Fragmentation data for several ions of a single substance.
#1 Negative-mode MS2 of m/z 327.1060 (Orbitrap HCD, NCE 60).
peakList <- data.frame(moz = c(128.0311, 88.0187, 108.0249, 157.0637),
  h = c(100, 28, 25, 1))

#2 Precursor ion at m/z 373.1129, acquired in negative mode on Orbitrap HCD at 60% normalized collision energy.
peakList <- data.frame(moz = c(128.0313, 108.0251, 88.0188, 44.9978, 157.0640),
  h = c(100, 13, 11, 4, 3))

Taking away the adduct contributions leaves 328.1133 from 327.1060 as [M-H]-; 328.1147 from 373.1129 as [M+HCOO]-.
Q: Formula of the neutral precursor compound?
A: C17H14F2N4O
Q: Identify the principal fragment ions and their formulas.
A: from the [M+HCOO]- precursor, 128.0313 C6H4F2N-, 108.0251 C6H3FN-, 88.0188 C6H2N-
Q: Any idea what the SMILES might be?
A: c1nn(C)c(-c2ccccc2)c1NC(=O)Nc1ccc(F)cc1F
